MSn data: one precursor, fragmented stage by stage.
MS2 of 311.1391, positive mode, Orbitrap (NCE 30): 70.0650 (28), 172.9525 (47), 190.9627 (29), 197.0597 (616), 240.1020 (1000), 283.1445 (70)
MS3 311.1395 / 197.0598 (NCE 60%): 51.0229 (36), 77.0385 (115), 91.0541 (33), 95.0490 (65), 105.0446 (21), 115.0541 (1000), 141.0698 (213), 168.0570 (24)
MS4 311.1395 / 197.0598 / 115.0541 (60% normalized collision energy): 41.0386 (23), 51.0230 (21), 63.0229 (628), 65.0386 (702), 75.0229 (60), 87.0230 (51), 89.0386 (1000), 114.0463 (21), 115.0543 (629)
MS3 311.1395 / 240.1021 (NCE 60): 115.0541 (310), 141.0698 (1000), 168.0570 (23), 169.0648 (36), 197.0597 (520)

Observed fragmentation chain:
C18H19N2O3+, minus C5H10N2O gives C13H9O2+
C18H19N2O3+, minus C3H5NO gives C15H14NO2+
adduct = [M+H]+
formula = C18H18N2O3
smiles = CC1C(=O)NCCN1C(=O)c1ccc(Oc2ccccc2)cc1
